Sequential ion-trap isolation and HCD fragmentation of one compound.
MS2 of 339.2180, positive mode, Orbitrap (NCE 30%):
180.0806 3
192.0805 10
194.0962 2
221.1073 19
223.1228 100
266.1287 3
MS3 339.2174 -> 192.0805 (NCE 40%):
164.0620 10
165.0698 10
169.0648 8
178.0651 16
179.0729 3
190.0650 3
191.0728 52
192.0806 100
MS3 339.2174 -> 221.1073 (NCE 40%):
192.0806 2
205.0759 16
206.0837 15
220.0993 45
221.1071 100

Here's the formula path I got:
C20H27N4O+ -(C6H17N3O)-> C14H10N+
C20H27N4O+ -(C5H14N2O)-> C15H13N2+
What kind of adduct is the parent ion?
[M+H]+
What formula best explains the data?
C20H26N4O
Identified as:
Lisuride
Annotation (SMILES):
N(C(=O)N(CC)CC)C1C=C2c3cccc4[nH]cc(c34)CC2N(C)C1
